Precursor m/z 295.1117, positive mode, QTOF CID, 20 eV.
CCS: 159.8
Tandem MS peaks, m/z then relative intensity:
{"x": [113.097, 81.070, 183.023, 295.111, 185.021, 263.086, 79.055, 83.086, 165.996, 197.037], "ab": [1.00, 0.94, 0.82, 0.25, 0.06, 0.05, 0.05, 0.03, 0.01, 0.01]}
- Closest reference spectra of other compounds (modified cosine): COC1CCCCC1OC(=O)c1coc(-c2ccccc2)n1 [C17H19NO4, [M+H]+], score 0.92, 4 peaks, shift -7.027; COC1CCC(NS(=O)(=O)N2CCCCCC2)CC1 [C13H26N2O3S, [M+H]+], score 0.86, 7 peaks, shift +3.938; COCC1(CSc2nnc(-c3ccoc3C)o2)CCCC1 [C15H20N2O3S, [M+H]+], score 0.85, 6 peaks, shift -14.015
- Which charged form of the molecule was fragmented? [M+H]+
- What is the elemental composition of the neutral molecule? C14H18N2O3S
- Suggested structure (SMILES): COC1CCCCC1NS(=O)(=O)c1ccccc1C#N
